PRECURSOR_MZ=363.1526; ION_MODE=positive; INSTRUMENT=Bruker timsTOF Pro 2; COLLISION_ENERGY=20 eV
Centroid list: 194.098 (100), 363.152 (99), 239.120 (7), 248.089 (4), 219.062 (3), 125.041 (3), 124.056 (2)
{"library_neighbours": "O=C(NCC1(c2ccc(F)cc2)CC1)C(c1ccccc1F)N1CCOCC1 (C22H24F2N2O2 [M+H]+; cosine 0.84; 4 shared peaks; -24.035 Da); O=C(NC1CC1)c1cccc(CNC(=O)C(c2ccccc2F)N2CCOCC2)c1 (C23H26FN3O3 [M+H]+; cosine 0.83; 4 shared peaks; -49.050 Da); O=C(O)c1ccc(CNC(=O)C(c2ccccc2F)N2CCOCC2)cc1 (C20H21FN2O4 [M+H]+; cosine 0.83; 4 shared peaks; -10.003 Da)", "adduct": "[M+H]+", "formula": "C19H20F2N2O3", "fragments": "248.089 C14H12F2NO+; 239.120 C12H16FN2O2+; 194.098 C11H13FNO+", "rdbe": "10", "smiles": "O=C(NCc1ccc(O)c(F)c1)C(c1ccccc1F)N1CCOCC1"}
